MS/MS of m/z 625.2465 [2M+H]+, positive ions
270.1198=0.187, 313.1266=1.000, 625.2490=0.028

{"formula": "C14H15F3N4O", "fragments": "313.1266 C14H16F3N4O+, 270.1198 C13H15F3N3+", "name": "4-[4-cyano-3-(trifluoromethyl)phenyl]-1,4-diazepane-1-carboxamide", "smiles": "N#Cc1ccc(N2CCCN(C(N)=O)CC2)cc1C(F)(F)F", "instrument": "Bruker timsTOF Pro 2", "collision_energy": "20 eV", "ccs": "217.2"}
